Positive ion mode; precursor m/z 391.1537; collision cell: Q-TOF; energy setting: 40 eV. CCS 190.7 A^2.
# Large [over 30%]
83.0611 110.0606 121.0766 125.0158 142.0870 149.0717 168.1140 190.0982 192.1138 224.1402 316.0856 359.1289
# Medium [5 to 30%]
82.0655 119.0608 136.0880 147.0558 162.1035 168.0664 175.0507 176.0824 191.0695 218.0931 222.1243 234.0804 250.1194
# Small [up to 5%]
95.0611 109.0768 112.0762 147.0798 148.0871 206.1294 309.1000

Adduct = [M+H]+
Formula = C19H23ClN4O3
Smiles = COCCN1C(=O)CC(C(=O)NCc2ccccc2Cl)C1c1nccn1C
